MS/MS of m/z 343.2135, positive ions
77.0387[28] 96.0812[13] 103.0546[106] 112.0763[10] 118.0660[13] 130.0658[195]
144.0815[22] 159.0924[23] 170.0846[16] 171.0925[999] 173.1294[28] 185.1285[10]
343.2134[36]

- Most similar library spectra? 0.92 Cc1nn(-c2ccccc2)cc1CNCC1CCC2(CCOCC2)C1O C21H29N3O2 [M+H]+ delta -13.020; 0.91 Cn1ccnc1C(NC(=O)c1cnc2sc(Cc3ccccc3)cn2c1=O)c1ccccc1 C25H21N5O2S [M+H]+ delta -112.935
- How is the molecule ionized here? [M+H]+
- Neutral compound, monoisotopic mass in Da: 342.2056
- Which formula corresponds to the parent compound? C19H26N4O2
- Which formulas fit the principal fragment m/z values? 171.0925 C11H11N2+
- Structural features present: amide, alcohol, tertiary amine, benzene ring, piperidine, imidazole
- SMILES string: CNC(=O)CC1(O)CCCN(Cc2cnc(C)n2-c2ccccc2)C1
- Instrument: Bruker timsTOF Pro 2
- Collision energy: stepped 20/40/60 eV
- Collision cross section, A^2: 174.9
